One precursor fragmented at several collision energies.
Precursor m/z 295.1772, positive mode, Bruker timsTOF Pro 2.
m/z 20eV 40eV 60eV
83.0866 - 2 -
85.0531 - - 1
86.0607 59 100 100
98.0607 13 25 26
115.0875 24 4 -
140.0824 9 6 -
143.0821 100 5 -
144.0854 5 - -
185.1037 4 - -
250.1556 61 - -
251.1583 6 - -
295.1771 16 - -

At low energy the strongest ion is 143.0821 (C6H11N2O2+), but at high energy 86.0607 (C4H8NO+) outgrows it.
What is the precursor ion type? [M+H]+. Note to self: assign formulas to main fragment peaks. 250.1556 C13H20N3O2+; 143.0821 C6H11N2O2+; 115.0875 C5H11N2O+; 98.0607 C5H8NO+; 86.0607 C4H8NO+. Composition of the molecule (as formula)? C14H22N4O3. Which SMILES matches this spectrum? C1(C(N)=O)COCCN1Cc1noc(C2CCCCC2)n1. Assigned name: 4-[(5-cyclohexyl-1,2,4-oxadiazol-3-yl)methyl]morpholine-3-carboxamide.
